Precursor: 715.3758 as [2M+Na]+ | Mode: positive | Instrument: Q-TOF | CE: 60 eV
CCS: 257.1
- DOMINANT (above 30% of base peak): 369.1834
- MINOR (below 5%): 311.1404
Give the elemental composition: C16H30N2O4S. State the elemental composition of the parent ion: C32H60N4NaO8S2+. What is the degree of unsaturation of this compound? 3.
